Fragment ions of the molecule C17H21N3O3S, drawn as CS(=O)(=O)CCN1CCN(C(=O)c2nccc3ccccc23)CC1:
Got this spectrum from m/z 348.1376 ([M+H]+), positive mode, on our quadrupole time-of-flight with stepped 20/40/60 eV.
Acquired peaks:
ions = {348.138: 83, 305.095: 9, 225.102: 8, 199.087: 37, 195.092: 7, 155.061: 13, 150.059: 6, 128.050: 100}
